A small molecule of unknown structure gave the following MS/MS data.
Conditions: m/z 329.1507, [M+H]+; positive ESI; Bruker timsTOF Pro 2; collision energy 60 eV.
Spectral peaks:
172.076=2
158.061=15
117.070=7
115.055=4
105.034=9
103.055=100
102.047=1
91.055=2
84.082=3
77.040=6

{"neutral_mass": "328.1423", "precursor_ion": "C18H21N2O4+", "fragments": "158.061 C10H8NO+; 105.034 C7H5O+; 77.040 C6H5+", "diagnostic_ions": "77.040 = phenyl", "formula": "C18H20N2O4", "rdbe": "10", "groups": "carboxylic acid, amide, benzene ring, pyrrolidine", "smiles": "CC1(C(=O)O)CCN(C(=O)CCc2ncc(-c3ccccc3)o2)C1"}
